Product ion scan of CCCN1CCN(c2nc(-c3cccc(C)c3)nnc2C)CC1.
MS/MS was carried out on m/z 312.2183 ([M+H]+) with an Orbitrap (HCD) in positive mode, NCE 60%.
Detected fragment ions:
Strong [> 30 %]: m/z 44.049; 81.045; 82.040; 86.096; 118.065; 186.103; 200.118; 227.129
Medium [5–30 %]: m/z 42.034; 56.049; 69.045; 70.065; 72.081; 83.060; 84.068; 98.096; 110.071; 127.123; 156.081; 159.091
